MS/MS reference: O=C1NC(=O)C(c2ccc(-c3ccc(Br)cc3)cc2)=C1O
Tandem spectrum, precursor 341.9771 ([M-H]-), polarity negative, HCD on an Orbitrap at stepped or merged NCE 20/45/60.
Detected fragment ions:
341.975:999[C16H9BrNO3-] 78.918:610[Br-] 270.975:469[C14H8BrO-] 269.991:39[C14H9BrN-]
